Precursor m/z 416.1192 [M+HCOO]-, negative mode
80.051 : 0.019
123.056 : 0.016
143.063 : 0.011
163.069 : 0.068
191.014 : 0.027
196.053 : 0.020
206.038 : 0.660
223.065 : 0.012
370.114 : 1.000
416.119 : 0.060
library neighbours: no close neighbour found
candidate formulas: C10H22FN7O3S2 (+0.1 ppm), C17H20ClF2N3O2 (-0.6 ppm), C19H24Cl2FNO (-2.4 ppm), C11H22ClF4N3O4 (-6.7 ppm), C14H26FNO5S2 (-7.1 ppm); 98 CHNOPSFCl formulas within 10 ppm
formula: C17H20ClF2N3O2
fragments: 370.114 C17H19ClF2N3O2-, 163.069 C6H9F2N2O-
smiles: c1cc(C2C(NC(=O)NCCC3CC3(F)F)CC(=O)N2C)ccc1Cl
instrument: Bruker timsTOF Pro 2
collision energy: 20/40/60 eV combined
ccs: 195.6
